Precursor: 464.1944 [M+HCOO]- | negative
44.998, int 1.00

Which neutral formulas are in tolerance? C22H33Cl2F2N (+0.9 ppm), C23H25N5O3 (+1.1 ppm), C19H29F3N3O2P (+3.0 ppm), C14H31ClFN5O6 (+3.6 ppm), C18H25F4N5O2 (+4.2 ppm); 53 CHNOPSFCl formulas within 5 ppm. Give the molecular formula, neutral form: C23H25N5O3. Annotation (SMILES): COc1ccc(N2CCn3c2nnc(C(=O)NC(C)CCc2ccccc2)c3=O)cc1. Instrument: Orbitrap ID-X. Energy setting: NCE 60.
